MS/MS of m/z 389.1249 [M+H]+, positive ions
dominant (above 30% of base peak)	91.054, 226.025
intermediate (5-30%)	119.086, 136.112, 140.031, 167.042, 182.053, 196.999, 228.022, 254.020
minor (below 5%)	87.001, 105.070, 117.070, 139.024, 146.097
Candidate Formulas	C14H30ClN2O2PS2 (+0.4 ppm), C16H25ClF3O3P (-1.5 ppm), C19H18F2N4OS (+1.8 ppm), C17H22ClFN2O5 (-6.5 ppm), C9H21F5N6OS2 (+9.7 ppm); 155 CHNOPSFCl formulas within 10 ppm
Formula	C19H18F2N4OS
Diagnostic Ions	91.054 = benzyl/tropylium
Smiles	O=C(CSc1n[nH]c(-c2cc(F)cc(F)c2)n1)NCCCc1ccccc1
Instrument	Bruker timsTOF Pro 2
Collision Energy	40 eV
Ccs	192.0
